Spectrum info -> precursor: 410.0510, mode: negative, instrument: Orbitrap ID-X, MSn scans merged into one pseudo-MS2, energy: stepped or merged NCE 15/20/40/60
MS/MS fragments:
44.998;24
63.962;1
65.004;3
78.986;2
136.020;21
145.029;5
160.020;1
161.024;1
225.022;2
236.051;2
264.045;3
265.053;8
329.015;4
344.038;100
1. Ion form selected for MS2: [M+HCOO]-
2. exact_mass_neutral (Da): 365.0533
3. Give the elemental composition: C17H13F2NO4S
4. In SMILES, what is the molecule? CS(=O)(=O)c1ccc(Oc2cc(F)cc(C#N)c2)c2c1C(O)C(F)C2
5. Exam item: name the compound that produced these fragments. HIF-2alpha-IN-2
